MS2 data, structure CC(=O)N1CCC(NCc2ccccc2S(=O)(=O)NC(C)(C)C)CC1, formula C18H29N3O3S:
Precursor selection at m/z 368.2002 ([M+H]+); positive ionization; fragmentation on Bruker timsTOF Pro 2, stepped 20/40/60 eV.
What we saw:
84.081:877[C5H10N+] 126.092:585[C7H12NO+] 134.006:223[C7H4NS+] 170.027:195[C7H8NO2S+] 182.027:187[C8H8NO2S+] 295.111:629[C14H19N2O3S+] 312.138:790[C14H22N3O3S+] 368.201:999[C18H30N3O3S+]
Collision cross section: 189.4
